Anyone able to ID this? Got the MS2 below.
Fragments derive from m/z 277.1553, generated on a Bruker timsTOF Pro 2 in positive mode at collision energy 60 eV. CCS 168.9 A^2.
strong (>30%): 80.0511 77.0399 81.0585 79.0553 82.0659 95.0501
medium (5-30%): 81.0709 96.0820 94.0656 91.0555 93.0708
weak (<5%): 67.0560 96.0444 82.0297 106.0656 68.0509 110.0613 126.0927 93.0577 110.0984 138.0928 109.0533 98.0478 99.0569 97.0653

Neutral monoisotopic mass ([M+H]+): 277.1553 - 1.0073 = 276.1480 Da
Elemental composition C15H20N2O3 (+2.3 ppm, RDBE 7), picked from 14 formulas within 10 ppm.
Breaking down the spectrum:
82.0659 C5H8N+, loss of C10H13NO3
81.0585 C5H7N+, loss of C10H14NO3
80.0511 C5H6N+, loss of C10H15NO3
79.0553 C6H7+, loss of C9H14N2O3
77.0399 C6H5+, loss of C9H16N2O3
The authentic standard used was 6-[(5-tert-butyl-1,2-oxazol-3-yl)methyl]-6-azaspiro[3.4]octane-5,7-dione, C15H20N2O3, SMILES CC(C)(C)c1cc(CN2C(=O)CC3(CCC3)C2=O)no1.
